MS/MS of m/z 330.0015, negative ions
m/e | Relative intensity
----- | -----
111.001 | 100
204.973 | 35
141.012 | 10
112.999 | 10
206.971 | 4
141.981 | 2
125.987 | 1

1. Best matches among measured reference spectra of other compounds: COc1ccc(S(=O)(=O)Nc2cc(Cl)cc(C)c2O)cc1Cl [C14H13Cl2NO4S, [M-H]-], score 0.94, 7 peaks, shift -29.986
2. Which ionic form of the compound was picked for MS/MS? [M-H]-
3. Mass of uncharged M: 331.0081
4. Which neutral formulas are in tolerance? C13H11ClFNO4S (+1.9 ppm), C8H15Cl2N5OS2 (-2.2 ppm), C12H14NO4PS2 (-4.3 ppm), C13H12Cl2FN3S (-7.6 ppm); 91 CHNOPSFCl formulas within 10 ppm
5. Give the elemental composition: C13H11ClFNO4S
6. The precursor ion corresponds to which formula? C13H10ClFNO4S-
7. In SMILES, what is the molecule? COc1ccc(S(=O)(=O)Nc2c(O)cccc2F)cc1Cl
8. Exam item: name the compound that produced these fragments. 3-chloro-N-(2-fluoro-6-hydroxyphenyl)-4-methoxybenzene-1-sulfonamide
9. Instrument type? Bruker timsTOF Pro 2
10. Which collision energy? 40 eV
11. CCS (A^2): 166.9
